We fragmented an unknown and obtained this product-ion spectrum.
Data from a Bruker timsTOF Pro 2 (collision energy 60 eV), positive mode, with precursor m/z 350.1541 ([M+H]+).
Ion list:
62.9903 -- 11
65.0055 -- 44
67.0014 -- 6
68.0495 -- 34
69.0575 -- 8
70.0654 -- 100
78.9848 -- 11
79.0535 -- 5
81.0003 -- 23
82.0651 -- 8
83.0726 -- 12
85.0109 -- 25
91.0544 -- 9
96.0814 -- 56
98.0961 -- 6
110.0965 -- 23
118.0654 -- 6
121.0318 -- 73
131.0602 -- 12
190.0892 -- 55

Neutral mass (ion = [M+H]+): 350.1541 - 1.0073 = 349.1468 Da.
My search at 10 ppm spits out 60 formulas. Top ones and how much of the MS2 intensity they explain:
C14H24FN3O4S -1.0 ppm, 98%
C17H23N3O3S +2.3 ppm, 99%
C15H28NO4PS -2.4 ppm, 98%
C11H24N7O2PS +5.3 ppm, 99%
Result: C17H23N3O3S (+2.3 ppm, RDBE 8). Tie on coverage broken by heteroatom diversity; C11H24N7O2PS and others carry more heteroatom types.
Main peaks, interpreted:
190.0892 C8H16NO2S+, loss of C9H8N2O
121.0318 C4H9O2S+, loss of C13H15N3O
96.0814 C6H10N+, loss of C11H14N2O3S
85.0109 C4H5S+, loss of C13H19N3O3
70.0654 C4H8N+, loss of C13H16N2O3S
68.0495 C4H6N+, loss of C13H18N2O3S
65.0055 CH5OS+, loss of C16H19N3O2
Confirmed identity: N-(1-methanesulfonylpropan-2-yl)-N-{[3-(4-methylphenyl)-1,2,4-oxadiazol-5-yl]methyl}cyclopropanamine, C17H23N3O3S, Cc1ccc(-c2noc(CN(C(C)CS(C)(=O)=O)C3CC3)n2)cc1
